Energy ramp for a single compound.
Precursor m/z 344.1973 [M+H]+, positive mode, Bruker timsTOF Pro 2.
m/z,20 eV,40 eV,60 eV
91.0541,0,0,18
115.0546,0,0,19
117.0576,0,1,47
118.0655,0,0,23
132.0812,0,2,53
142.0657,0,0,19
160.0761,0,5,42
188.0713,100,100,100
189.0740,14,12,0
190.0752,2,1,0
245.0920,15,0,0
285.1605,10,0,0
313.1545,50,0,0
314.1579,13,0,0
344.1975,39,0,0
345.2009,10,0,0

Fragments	313.1545 C18H21N2O3+; 245.0920 C13H13N2O3+; 188.0713 C11H10NO2+; 160.0761 C10H10NO+; 142.0657 C10H8N+; 132.0812 C9H10N+; 118.0655 C8H8N+; 117.0576 C8H7N+
Formula	C19H25N3O3
Smiles	C=C(C)CCN(CC(=O)NC)C(=O)c1ccc2c(c1)CCC(=O)N2C
Name	N-methyl-2-[1-(1-methyl-2-oxo-1,2,3,4-tetrahydroquinolin-6-yl)-N-(3-methylbut-3-en-1-yl)formamido]acetamide
